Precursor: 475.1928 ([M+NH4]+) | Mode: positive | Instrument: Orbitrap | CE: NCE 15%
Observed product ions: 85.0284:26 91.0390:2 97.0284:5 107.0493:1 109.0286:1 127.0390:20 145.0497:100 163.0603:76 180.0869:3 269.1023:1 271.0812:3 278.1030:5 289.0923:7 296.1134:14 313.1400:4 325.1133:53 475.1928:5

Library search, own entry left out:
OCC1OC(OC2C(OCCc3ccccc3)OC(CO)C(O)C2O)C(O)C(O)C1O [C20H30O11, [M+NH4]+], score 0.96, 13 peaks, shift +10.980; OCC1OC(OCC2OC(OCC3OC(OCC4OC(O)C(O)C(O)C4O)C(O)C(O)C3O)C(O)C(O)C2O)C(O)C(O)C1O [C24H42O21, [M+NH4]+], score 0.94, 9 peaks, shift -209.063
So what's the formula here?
C20H27NO11
Major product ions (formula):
325.1133 C12H21O10+, 163.0603 C6H11O5+, 145.0497 C6H9O4+, 127.0390 C6H7O3+, 85.0284 C4H5O2+
Pathway, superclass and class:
Amino acids and Peptides / Amino acid glycosides / Cyanogenic glycosides
Candidate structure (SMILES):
N#CC(OC1OC(COC2OC(CO)C(O)C(O)C2O)C(O)C(O)C1O)c1ccccc1
Has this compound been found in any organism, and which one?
Prunus armeniaca, Prunus persica, Prunus domestica and others
